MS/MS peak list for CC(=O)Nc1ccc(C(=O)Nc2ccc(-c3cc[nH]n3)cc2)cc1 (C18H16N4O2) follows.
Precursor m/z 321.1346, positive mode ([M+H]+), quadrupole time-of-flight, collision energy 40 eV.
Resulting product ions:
ion 92.051: 7 <C6H6N+> | ion 94.066: 8 <C6H8N+> | ion 120.045: 100 <C7H6NO+> | ion 121.029: 13 | ion 136.076: 2 <C8H10NO+> | ion 158.072: 9 <C9H8N3+> | ion 160.087: 4 <C9H10N3+> | ion 162.056: 25 <C9H8NO2+> | ion 186.067: 3 <C10H8N3O+>
CCS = 172.2
